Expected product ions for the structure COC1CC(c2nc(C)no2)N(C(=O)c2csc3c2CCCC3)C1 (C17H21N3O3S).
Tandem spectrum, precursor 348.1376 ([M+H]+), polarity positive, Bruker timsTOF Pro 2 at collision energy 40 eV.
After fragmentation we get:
dominant [above 30% of base peak]: 165.037 [C9H9OS+]
intermediate [5-30%]: 137.042 [C8H9S+] 167.033
minor [below 5%]: 103.055 97.011 [C5H5S+]
Collision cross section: 180.1
